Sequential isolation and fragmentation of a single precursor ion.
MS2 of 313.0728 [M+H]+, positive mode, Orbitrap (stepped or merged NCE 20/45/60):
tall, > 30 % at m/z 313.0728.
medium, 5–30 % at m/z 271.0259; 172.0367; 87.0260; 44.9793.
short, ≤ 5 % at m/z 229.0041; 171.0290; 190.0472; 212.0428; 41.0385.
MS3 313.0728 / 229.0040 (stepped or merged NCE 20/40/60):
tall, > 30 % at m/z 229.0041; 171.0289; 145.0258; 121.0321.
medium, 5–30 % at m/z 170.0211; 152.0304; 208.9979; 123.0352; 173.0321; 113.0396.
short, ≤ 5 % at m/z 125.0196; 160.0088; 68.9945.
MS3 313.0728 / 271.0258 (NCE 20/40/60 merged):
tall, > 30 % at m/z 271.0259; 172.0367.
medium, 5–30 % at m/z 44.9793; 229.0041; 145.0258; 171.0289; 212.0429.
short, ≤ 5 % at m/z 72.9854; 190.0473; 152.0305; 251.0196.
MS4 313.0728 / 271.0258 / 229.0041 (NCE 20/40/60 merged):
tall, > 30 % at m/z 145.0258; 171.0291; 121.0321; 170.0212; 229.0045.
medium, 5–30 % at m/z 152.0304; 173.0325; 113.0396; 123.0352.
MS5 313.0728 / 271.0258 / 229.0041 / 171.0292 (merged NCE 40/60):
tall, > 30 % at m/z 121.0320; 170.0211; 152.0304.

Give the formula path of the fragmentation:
C13H12F3N4S+, minus C3H6 gives C10H6F3N4S+, minus CH2N2 gives C9H4F3N2S+
Q: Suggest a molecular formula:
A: C13H11F3N4S
Q: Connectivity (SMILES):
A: CCCc1nn2c(-c3cccc(C(F)(F)F)c3)nnc2s1
